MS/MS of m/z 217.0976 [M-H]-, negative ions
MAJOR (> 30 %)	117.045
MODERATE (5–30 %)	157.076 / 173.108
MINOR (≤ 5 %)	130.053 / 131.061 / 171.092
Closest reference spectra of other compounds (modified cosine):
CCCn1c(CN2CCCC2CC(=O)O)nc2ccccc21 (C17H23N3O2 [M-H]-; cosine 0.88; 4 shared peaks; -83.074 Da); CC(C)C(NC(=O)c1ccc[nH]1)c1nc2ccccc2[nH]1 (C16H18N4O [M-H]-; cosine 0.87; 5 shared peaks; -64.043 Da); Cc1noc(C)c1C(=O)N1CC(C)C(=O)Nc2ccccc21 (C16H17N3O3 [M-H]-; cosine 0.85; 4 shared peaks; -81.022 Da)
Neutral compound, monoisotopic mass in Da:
218.1055
Empirical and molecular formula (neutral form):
C12H14N2O2
Does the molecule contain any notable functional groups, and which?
carboxylic acid, benzene ring, imidazole
Which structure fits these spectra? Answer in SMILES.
n1(C(C(=O)O)C(C)C)cnc2ccccc21
Instrument:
Orbitrap ID-X
CE:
30% (normalized)
